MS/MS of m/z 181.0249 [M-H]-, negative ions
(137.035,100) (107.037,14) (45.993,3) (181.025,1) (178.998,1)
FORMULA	C7H6N2O4
FRAGMENTS	137.035 C6H5N2O2-; 107.037 C6H5NO-
CLASS	Benzene and substituted derivatives
SMILES	Nc1ccc([N+](=O)[O-])cc1C(=O)O
NAME	2-AMINO-5-NITROBENZOIC ACID
INSTRUMENT	Orbitrap ID-X
COLLISION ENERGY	NCE 30%
